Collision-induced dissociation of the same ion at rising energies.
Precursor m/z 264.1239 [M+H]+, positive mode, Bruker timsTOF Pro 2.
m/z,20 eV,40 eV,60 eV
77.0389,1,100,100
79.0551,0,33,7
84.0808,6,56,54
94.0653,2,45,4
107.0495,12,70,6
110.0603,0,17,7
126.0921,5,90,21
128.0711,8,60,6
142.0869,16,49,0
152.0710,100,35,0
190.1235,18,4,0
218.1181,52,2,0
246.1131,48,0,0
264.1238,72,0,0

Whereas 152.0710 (C8H10NO2+) is the most intense fragment under gentle conditions, 77.0389 (C6H5+) prevails under harsh ones.
fragments	246.1131 C14H16NO3+; 218.1181 C13H16NO2+; 190.1235 C12H16NO+; 152.0710 C8H10NO2+; 142.0869 C7H12NO2+; 128.0711 C6H10NO2+; 126.0921 C7H12NO+; 110.0603 C6H8NO+
formula	C14H17NO4
smiles	O(CC(=O)N1CCCC(C(=O)O)C1)c1ccccc1
